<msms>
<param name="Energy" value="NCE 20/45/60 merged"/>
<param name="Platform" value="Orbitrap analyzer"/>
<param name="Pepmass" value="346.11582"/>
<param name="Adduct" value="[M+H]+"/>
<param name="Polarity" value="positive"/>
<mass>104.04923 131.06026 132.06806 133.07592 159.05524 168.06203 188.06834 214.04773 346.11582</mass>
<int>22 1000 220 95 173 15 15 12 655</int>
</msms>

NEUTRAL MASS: 345.1089
PRECURSOR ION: C18H15F3N3O+
FRAGMENTS: 159.05524 C9H7N2O+; 132.06806 C8H8N2+; 131.06026 C8H7N2+
FORMULA: C18H14F3N3O
RDBE: 12
GROUPS: amide, benzene ring, pyridine, trifluoromethyl
SMILES: O=C(Cc1c[nH]c2ncccc12)N1CCc2c1cccc2C(F)(F)F
